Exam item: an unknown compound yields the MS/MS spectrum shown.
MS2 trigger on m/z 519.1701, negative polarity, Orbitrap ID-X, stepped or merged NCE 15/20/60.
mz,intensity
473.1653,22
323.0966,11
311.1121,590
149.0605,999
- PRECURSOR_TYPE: [M+HCOO]-
- Exact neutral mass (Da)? 474.1737
- Elemental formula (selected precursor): C22H31O14-
- What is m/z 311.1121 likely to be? C15H19O7-
- Which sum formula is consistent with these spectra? C21H30O12
- Assigned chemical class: Organic oxygen compounds > Organooxygen compounds > Carbohydrates and carbohydrate conjugates
- Can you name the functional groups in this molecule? alcohol; glycoside; benzene ring
- Suggested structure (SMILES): OC1C(CO)OC(Oc2cc(CC=C)ccc2OC2OC(CO)C(O)C(O)C2O)C(O)C1O
- What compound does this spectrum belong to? 3,4-Dihydroxyallylbenzene 3,4-di-O-glucoside
- What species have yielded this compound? Piper retrofractum, Alpinia officinarum
